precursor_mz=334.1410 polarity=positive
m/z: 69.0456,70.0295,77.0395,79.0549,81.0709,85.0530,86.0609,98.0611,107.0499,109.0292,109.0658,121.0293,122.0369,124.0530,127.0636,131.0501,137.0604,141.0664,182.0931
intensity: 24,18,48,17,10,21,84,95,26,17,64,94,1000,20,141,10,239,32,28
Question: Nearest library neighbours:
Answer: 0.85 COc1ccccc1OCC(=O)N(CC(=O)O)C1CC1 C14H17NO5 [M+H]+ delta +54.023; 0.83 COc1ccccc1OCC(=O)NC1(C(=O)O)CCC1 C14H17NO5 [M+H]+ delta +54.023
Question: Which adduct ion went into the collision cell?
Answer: [M+H]+
Question: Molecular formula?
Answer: C16H19N3O5
Question: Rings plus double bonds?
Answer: 9
Question: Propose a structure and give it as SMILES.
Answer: COc1ccccc1OCC(=O)N1CCOCC1c1nc(C)no1
Question: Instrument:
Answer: Bruker timsTOF Pro 2
Question: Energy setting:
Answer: 40 eV
Question: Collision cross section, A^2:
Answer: 176.7
